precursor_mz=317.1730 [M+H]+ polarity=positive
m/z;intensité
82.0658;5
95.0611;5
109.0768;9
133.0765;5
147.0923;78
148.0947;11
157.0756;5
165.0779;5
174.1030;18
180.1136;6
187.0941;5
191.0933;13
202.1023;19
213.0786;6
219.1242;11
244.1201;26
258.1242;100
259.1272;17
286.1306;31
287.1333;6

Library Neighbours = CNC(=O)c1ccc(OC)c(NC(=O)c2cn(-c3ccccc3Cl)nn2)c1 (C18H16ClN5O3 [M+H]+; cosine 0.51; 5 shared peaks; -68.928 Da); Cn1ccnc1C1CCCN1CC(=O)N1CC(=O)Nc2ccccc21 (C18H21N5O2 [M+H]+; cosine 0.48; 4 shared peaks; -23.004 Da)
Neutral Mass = 316.1648
Candidate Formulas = C15H20N6O2 (+3.0 ppm), C10H20F4N6O (+7.1 ppm), C14H27F3O2S (-8.4 ppm); 34 CHNOPSFCl formulas within 10 ppm
Formula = C15H20N6O2
Neutral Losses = CH5N (methylamine) to 286.1306
Smiles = CCc1nc(C2CCCN(c3ccc(C(=O)NC)nn3)C2)no1
Name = 6-[3-(5-ethyl-1,2,4-oxadiazol-3-yl)piperidin-1-yl]-N-methylpyridazine-3-carboxamide
Instrument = Bruker timsTOF Pro 2
Collision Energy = 40 eV
Ccs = 176.5
